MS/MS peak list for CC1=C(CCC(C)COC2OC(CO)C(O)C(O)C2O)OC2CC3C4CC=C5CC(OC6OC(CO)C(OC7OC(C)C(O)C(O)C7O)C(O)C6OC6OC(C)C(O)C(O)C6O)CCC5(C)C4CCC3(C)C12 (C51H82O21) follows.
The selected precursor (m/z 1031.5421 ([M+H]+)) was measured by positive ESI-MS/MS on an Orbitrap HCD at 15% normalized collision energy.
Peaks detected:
85.0278 / 136
129.0540 / 195
147.0645 / 143
229.1950 / 74
239.0902 / 93
253.1935 / 71
257.1020 / 71
271.2054 / 134
275.1120 / 65
293.1231 / 223
309.1184 / 120
397.3094 / 200
415.3203 / 999
577.3721 / 193
869.4915 / 82
